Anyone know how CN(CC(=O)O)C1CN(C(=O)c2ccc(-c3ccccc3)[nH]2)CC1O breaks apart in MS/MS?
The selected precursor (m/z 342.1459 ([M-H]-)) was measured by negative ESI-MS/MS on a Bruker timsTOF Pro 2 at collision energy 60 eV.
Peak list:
|m/z|abundance|
|---|---|
|88.0404|3|
|115.0547|12|
|127.0877|2|
|141.0581|7|
|142.0665|100|
|167.0611|12|
|181.0772|4|
|209.0712|2|
CCS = 189.4
